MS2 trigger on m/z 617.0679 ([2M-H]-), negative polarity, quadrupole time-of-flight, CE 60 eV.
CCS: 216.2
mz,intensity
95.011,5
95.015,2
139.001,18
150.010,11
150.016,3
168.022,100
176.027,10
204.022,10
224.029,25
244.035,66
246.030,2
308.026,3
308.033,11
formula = C12H11ClF3NO3
smiles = OC(=O)CC(NC(=O)c1ccc(C)c(Cl)c1)C(F)(F)F
